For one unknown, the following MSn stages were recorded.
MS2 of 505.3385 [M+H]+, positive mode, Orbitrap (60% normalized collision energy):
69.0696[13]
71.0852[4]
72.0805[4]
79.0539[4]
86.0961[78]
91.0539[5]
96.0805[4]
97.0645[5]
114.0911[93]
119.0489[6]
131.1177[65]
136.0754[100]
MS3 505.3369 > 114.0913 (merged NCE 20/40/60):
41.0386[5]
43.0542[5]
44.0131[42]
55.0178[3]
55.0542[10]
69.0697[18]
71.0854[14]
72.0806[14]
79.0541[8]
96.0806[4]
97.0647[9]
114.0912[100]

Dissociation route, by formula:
C27H45N4O5+ -(C21H33N3O4)-> C6H12NO+
Formula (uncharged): C27H44N4O5
Structural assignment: CCCCCC(=O)NC(Cc1ccc(O)cc1)C(=O)NC(C(=O)NCCCCCC(N)=O)C(C)CC
Compound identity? dihexa
